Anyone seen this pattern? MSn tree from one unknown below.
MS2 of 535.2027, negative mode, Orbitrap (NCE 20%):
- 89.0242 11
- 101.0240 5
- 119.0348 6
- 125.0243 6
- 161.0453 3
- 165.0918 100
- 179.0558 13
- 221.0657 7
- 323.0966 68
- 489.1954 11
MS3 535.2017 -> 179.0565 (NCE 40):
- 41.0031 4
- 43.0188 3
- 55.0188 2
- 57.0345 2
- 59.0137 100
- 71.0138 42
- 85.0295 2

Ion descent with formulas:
C23H35O14- -(C17H24O8)-> C6H11O6-
ADDUCT	[M+HCOO]-
FORMULA	C22H34O12
NAME	jasminoside R
SMILES	CC1=C(C(=O)OC2OC(COC3OC(CO)C(O)C(O)C3O)C(O)C(O)C2O)C(C)(C)CC=C1
REPORTED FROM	Gardenia jasminoides
